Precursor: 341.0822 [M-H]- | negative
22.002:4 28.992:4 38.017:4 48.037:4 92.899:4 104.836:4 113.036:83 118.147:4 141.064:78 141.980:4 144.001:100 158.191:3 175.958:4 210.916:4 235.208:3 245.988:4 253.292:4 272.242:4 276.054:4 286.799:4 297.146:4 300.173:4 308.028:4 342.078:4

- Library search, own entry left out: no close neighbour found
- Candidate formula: C14H16ClFN4O3
- Elemental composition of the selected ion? C14H15ClFN4O3-
- Ring/double-bond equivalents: 8
- Deduced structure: CNC(=O)CNC(=O)NC1CCN(c2ccc(F)c(Cl)c2)C1=O
- Which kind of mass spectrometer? Bruker timsTOF Pro 2
- Which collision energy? 40 eV
- CCS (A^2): 186.5
